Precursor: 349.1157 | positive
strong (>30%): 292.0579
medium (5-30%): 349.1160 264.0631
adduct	[M+H]+
formula	C16H20N4OS2
smiles	CC(Sc1nc(N)c2c3c(sc2n1)CCCC3)C(=O)NC1CC1
instrument	Bruker timsTOF Pro 2
collision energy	20 eV
ccs	182.6
